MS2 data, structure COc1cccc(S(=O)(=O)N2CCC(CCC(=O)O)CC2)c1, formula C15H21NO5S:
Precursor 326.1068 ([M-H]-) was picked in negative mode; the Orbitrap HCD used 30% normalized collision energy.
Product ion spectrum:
156.9958 [5] = C6H5O3S-
171.0116 [11] = C7H7O3S-
172.0069 [4] = C6H6NO3S-
186.0223 [80] = C7H8NO3S-
276.0692 [2] = C14H14NO3S-
282.1164 [13] = C14H20NO3S-
294.0801 [100] = C14H16NO4S-
312.0908 [63] = C14H18NO5S-
326.1063 [23] = C15H20NO5S-
